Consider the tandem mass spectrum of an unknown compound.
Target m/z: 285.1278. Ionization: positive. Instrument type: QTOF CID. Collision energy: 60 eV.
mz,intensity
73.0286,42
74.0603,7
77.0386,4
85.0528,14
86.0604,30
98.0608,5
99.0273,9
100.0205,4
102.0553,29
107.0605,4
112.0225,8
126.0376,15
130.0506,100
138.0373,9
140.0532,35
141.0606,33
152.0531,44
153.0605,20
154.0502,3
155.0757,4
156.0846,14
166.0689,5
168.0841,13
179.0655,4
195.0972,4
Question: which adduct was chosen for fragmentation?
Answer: [M+H]+
Question: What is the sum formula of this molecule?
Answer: C13H20N2O3S
Question: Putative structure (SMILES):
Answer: CC(C)(C)c1csc(C2CN(CC(=O)O)CCO2)n1
Question: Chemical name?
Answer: 2-[2-(4-tert-butyl-1,3-thiazol-2-yl)morpholin-4-yl]acetic acid
